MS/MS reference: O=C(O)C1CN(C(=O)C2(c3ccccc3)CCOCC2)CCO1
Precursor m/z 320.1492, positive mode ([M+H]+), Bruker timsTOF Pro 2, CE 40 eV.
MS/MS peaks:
[83.050,0.036], [86.060,0.031], [91.055,0.655], [103.055,0.173], [105.070,0.427], [115.054,0.046], [116.064,0.036], [117.070,0.330], [127.055,0.024], [128.062,0.160], [129.070,0.072], [131.086,1.000], [132.066,0.027], [133.065,0.049], [143.086,0.478], [161.097,0.381]
